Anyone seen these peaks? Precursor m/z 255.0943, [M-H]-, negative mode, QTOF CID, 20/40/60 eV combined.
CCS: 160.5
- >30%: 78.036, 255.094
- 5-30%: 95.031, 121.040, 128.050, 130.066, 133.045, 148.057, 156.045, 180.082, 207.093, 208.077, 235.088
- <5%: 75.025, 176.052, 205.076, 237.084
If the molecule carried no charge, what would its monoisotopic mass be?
256.1012
Calculated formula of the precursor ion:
C15H12FN2O-
Formula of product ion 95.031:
C6H4F-
Chemical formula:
C15H13FN2O
SMILES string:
O=C(NC1CC1c1ccccc1F)c1ccncc1
